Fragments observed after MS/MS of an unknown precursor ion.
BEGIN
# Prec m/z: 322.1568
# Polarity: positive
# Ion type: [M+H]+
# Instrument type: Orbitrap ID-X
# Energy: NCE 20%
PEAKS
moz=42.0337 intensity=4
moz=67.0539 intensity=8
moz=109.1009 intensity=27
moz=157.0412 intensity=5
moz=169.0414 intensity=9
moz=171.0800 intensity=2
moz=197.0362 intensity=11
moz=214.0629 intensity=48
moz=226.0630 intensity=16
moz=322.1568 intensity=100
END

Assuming [M+H]+, subtracting the adduct gives 322.1568 - 1.0073 = 321.1495 Da for the neutral.
Accurate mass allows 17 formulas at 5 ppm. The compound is C18H24ClNO2 (-0.1 ppm, 7 rings plus double bonds).
Product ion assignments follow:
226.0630 C11H13ClNO2+, loss of C7H12
214.0629 C10H13ClNO2+, loss of C8H12
197.0362 C10H10ClO2+, loss of C8H15N
169.0414 C9H10ClO+, loss of C9H15NO
157.0412 C8H10ClO+, loss of C10H15NO
109.1009 C8H13+, loss of C10H12ClNO2
67.0539 C5H7+, loss of C13H18ClNO2
42.0337 C2H4N+, loss of C16H21ClO2
Matched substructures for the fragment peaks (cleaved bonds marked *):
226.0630 *CNC(=O)COc1cc(C)c(Cl)c(C)c1
214.0629 *NC(=O)COc1cc(C)c(Cl)c(C)c1
197.0362 *C(=O)COc1cc(C)c(Cl)c(C)c1
169.0414 *COc1cc(C)c(Cl)c(C)c1
Formula C18H24ClNO2 - structure Cc1cc(OCC(=O)NCCC2=CCCCC2)cc(C)c1Cl.
